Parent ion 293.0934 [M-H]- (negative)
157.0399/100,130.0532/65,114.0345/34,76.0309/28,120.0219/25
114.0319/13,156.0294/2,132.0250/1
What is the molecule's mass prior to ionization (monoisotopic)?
294.1004
Identify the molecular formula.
C17H14N2O3
Deduced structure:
COC(=O)c1cccc(C(=O)Nc2cccc3[nH]ccc23)c1
Instrument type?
Bruker timsTOF Pro 2
Which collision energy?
60 eV
CCS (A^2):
164.8
